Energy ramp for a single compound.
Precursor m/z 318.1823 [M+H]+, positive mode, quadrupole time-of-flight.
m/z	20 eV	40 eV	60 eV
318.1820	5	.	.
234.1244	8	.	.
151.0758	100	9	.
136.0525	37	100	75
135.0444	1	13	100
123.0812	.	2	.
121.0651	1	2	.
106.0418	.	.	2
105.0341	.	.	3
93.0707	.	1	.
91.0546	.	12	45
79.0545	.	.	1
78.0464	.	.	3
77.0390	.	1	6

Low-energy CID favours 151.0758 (C9H11O2+), whereas high-energy CID favours 135.0444 (C8H7O2+).
1. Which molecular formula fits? C17H23N3O3
2. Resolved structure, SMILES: COc1cccc(Cn2nccc2NC(=O)CC(C)C)c1OC
